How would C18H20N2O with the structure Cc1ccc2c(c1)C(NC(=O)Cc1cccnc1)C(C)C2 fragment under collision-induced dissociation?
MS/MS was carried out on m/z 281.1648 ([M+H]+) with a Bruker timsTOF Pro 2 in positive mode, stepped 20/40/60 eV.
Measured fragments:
92.050 (50, C6H6N+), 93.058 (184, C6H7N+), 105.071 (124, C8H9+), 115.055 (35, C9H7+), 117.070 (28, C9H9+), 120.045 (185, C7H6NO+), 129.070 (49, C10H9+), 130.078 (93, C10H10+), 137.072 (210, C7H9N2O+), 145.102 (339, C11H13+), 160.113 (38, C11H14N+), 281.166 (999, C18H21N2O+)
